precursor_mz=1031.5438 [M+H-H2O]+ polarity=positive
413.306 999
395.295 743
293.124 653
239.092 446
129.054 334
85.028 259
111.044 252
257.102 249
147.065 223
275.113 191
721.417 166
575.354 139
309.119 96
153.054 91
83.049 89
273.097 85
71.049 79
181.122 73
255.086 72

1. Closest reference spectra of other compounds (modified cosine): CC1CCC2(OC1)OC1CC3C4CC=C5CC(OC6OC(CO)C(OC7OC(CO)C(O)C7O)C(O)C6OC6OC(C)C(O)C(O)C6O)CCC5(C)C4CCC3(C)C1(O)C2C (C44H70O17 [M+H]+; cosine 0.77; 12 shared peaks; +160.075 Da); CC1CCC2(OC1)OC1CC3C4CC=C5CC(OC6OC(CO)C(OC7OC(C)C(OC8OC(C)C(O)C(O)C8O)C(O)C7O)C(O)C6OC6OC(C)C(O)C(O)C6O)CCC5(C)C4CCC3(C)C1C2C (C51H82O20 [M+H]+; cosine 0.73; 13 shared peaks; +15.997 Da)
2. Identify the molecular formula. C51H84O22
3. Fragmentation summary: 309.119 C12H21O9+, 293.124 C12H21O8+, 147.065 C6H11O4+, 129.054 C6H9O3+, 111.044 C6H7O2+, 85.028 C4H5O2+, 83.049 C5H7O+, 71.049 C4H7O+
4. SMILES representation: COC1(CCC(C)COC2OC(CO)C(O)C(O)C2O)OC2CC3C4CC=C5CC(OC6OC(CO)C(OC7OC(CO)C(O)C7O)C(OC7OC(C)C(O)C(O)C7O)C6O)CCC5(C)C4CCC3(C)C2C1C
5. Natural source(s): Paris polyphylla
6. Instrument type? Orbitrap ID-X
7. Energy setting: 20% (normalized)
